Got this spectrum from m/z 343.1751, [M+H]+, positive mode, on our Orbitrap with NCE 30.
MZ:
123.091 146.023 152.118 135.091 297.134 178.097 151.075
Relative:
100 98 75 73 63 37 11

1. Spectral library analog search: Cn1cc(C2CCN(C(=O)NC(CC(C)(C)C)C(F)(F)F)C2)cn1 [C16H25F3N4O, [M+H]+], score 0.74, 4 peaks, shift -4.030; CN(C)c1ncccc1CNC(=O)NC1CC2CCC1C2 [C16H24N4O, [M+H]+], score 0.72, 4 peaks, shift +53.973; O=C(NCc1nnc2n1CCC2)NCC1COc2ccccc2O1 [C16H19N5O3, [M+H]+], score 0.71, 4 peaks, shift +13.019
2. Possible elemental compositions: C13H23ClN8O (-1.5 ppm), C11H27FN6OS2 (+1.9 ppm), C18H22N4O3 (-4.0 ppm), C17H30Cl2F2 (-4.2 ppm); 27 CHNOPSFCl formulas within 5 ppm
3. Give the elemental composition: C18H22N4O3
4. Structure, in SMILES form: CCOC(=O)c1ccc(NC(=O)N2CCC(c3cnn(C)c3)C2)cc1
